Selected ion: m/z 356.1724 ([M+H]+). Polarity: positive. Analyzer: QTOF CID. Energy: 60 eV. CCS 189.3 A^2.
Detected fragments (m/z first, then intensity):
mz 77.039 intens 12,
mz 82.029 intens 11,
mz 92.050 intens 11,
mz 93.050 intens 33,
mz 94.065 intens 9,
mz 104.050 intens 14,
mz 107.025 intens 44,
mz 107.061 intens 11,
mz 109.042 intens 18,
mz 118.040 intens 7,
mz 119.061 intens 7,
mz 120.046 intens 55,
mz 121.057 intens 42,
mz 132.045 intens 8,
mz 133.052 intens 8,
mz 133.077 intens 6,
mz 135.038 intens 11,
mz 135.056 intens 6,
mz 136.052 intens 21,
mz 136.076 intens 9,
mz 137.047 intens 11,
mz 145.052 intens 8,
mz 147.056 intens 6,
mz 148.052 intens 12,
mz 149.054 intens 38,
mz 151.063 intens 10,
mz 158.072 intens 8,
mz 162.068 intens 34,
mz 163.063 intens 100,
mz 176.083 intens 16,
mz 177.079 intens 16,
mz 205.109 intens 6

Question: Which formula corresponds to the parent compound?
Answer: C18H21N5O3
Question: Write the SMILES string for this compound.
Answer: CCCN(CC(=O)Nc1ccccc1OC)c1ncnc2onc(C)c12
